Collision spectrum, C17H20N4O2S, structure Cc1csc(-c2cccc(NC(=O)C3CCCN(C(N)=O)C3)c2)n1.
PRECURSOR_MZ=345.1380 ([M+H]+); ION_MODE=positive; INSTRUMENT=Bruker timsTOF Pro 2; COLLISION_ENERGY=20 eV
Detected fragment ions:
abundant [over 30%]	302.1326 [C16H20N3OS+] 328.1120 [C17H18N3O2S+] 345.1383 [C17H21N4O2S+]
less abundant [5 to 30%]	155.0824 [C7H11N2O2+] 191.0645 [C10H11N2S+] 217.0436 [C11H9N2OS+] 304.1317 330.1102
low abundance [up to 5%]	84.0812 [C5H10N+] 112.0768 [C6H10NO+] 127.0873 [C6H11N2O+] 167.1299
